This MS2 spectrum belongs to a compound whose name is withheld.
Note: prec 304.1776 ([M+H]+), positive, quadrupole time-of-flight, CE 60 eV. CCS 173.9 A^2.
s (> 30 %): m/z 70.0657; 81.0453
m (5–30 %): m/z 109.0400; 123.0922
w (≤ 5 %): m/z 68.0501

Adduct [M+H]+ -> M = 304.1776 - 1.0073 = 303.1703 Da
Formula: C15H21N5O2, +2.6 ppm, RDBE 8 (one of 14 candidates at 10 ppm).
How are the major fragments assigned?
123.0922 C7H11N2+, loss of C8H11N3O2
109.0400 C5H5N2O+, loss of C10H17N3O
81.0453 C4H5N2+, loss of C11H17N3O2
70.0657 C4H8N+, loss of C11H14N4O2; pyrrolinium (proline/pyrrolidine immonium)
Substructure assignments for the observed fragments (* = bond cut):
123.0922 *Cc1ccn(C(C)C)n1
81.0453 *Cc1ccn(*)n1
70.0657 *C1CCCN1*
Thus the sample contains 1-[2-(5-methyl-1,2,4-oxadiazol-3-yl)pyrrolidin-1-yl]-2-[1-(propan-2-yl)-1H-pyrazol-3-yl]ethan-1-one (C15H21N5O2), drawn as Cc1nc(C2CCCN2C(=O)Cc2ccn(C(C)C)n2)no1.
